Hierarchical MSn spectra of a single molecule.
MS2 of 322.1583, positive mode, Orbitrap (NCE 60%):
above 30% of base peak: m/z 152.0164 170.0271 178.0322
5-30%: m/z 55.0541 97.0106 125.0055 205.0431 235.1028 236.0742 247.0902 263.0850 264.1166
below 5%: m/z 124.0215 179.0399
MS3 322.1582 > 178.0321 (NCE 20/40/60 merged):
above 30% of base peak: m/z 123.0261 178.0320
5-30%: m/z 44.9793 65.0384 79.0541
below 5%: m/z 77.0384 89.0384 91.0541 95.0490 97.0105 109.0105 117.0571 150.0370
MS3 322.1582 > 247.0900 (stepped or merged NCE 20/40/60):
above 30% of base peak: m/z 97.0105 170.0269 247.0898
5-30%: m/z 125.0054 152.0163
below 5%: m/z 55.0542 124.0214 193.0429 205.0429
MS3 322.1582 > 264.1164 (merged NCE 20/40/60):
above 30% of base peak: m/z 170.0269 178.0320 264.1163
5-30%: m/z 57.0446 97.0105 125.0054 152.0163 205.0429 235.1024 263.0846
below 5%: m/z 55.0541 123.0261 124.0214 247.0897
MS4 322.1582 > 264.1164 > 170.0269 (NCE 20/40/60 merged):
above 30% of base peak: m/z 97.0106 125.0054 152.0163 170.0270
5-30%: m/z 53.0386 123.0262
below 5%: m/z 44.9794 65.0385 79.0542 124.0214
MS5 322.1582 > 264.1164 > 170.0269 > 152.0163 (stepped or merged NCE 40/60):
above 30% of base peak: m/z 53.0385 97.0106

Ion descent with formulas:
C16H24N3O2S+ -(C3H9NO)-> C13H15N2OS+
C16H24N3O2S+ -(C3H6O)-> C13H18N3OS+
Adduct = [M+H]+
Formula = C16H23N3O2S
Smiles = c12c3c(sc1nc(CCCCC)n(N)c2=O)COC(C)(C)C3
